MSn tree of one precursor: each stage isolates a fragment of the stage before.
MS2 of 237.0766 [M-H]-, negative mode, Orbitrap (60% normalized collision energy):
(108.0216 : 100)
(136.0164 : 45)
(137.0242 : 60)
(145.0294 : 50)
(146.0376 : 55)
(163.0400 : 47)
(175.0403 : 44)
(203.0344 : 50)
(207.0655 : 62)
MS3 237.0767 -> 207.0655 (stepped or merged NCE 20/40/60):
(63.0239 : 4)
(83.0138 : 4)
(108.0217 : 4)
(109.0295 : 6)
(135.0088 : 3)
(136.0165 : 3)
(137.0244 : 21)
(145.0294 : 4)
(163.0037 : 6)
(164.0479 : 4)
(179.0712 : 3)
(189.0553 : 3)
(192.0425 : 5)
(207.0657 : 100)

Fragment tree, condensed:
C12H13O5- -(CH2O)-> C11H11O4-
FORMULA: C12H14O5
SMILES: COc1cc2c(c(O)c1CO)C(=O)CCC2O
